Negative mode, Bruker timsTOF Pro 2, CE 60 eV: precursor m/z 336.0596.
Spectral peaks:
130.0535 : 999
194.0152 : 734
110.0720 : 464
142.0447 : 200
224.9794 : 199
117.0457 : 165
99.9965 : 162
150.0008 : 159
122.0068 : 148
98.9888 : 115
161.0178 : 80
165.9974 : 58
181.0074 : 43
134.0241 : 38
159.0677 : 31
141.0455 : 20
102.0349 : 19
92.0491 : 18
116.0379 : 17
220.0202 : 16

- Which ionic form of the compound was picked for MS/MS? [M-H]-
- Neutral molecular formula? C13H15N5O2S2
- Can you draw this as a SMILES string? CC(C)n1cnnc1SCC1=Nc2ccccc2S(=O)(=O)N1
